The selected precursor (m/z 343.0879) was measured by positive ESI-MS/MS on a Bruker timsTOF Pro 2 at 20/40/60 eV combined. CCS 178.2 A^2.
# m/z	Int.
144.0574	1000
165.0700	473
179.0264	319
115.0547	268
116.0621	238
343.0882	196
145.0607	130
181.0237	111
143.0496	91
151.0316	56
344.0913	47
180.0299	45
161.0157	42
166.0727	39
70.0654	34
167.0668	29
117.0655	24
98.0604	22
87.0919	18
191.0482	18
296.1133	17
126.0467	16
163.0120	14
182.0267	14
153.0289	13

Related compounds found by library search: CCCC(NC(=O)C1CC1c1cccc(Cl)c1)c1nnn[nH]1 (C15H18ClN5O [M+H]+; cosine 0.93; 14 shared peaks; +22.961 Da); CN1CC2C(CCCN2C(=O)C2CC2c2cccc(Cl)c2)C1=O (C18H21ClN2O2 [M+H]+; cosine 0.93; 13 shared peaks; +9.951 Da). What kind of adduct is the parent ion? [M+H]+. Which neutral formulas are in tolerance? C15H19ClN2O3S (+0.4 ppm), C14H24Cl2O3S (-5.0 ppm), C15H18O7S (+9.6 ppm); 104 CHNOPSFCl formulas within 10 ppm. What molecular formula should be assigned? C15H19ClN2O3S. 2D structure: CS(=O)(=O)NC1CCN(C(=O)C2CC2c2ccc(Cl)cc2)C1.
